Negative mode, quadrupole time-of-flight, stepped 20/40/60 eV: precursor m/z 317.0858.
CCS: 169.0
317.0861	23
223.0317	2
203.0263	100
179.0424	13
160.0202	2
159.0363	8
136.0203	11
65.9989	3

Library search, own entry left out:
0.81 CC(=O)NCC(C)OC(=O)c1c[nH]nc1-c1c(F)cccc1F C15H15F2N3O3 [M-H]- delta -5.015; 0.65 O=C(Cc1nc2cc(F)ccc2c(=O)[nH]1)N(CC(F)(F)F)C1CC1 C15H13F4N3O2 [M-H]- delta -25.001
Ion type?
[M-H]-
Proposed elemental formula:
C15H12F2N4O2
What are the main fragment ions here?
203.0263 C10H4FN2O2-; 179.0424 C9H5F2N2-; 159.0363 C9H4FN2-
Assigned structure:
O=C(OCCc1cn[nH]c1)c1c[nH]nc1-c1c(F)cccc1F
